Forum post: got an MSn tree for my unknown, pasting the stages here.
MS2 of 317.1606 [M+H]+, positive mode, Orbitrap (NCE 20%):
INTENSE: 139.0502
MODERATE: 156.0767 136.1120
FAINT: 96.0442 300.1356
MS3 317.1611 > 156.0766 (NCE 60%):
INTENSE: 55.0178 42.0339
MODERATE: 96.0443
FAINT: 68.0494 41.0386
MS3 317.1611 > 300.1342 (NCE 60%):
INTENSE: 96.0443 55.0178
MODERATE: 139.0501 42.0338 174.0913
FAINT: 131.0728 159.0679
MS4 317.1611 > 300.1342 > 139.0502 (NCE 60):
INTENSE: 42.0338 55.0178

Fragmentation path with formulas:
C16H21N4O3+ -(C10H11NO)-> C6H10N3O2+
C16H21N4O3+ -(H3N)-> C16H18N3O3+ -(C10H11NO)-> C6H7N2O2+
Formula: C16H20N4O3
Smiles: CCc1ccc(NC(=O)NCc2cn(C)c(=O)[nH]c2=O)cc1C
